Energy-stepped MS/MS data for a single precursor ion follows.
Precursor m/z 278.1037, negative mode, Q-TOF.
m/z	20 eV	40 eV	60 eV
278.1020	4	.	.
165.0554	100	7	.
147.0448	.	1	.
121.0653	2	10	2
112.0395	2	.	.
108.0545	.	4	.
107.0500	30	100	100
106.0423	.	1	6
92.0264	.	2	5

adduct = [M-H]-
fragments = 121.0653 C8H9O-, 107.0500 C7H7O-
formula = C14H17NO5
smiles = O1CCN(C(=O)COc2cccc(C)c2)C(C(=O)O)C1
